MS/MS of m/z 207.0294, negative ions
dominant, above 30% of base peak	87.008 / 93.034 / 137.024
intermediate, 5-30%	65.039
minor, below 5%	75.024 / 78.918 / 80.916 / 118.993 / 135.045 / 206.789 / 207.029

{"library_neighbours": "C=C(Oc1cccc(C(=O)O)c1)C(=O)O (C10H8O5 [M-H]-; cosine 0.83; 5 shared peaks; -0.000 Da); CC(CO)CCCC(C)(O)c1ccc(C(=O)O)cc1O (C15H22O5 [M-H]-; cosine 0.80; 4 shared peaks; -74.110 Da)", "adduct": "[M-H]-", "formula": "C10H8O5", "fragments": "137.024 C7H5O3-; 93.034 C6H5O-; 87.008 C3H3O3-; 65.039 C5H5-", "smiles": "c1ccc(OC(=O)C(C)=O)c(C(=O)O)c1", "instrument": "Orbitrap ID-X, MSn scans merged into one pseudo-MS2", "collision_energy": "NCE 15/20/40/60 merged"}
